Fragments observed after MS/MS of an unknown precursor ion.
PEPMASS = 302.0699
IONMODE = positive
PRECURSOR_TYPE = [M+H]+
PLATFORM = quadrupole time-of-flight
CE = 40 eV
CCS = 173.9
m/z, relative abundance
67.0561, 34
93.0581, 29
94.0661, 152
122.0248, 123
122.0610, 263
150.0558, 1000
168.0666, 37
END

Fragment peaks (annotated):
122.0610 C7H8NO+; 94.0661 C6H8N+
What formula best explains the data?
C15H12ClN3O2
Degrees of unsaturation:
11
Molecular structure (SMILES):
Clc1cccc(-c2noc(-c3coc(C4CCC4)n3)n2)c1
